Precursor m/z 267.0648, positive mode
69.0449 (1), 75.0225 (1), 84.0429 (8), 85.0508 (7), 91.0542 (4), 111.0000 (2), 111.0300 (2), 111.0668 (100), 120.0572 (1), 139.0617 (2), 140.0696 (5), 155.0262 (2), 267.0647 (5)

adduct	[M+H]+
candidate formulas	C11H11ClN4O2 (+1.8 ppm), C7H12FN4O4P (-1.9 ppm), C9H15O7P (+7.5 ppm); 36 CHNOPSFCl formulas within 10 ppm
formula	C11H11ClN4O2
fragments	111.0668 C4H7N4+; 91.0542 C7H7+; 85.0508 C2H5N4+
smiles	CC(Oc1ccccc1Cl)C(=O)Nc1nnc[nH]1
instrument	Bruker timsTOF Pro 2
collision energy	20/40/60 eV combined
ccs	156.2
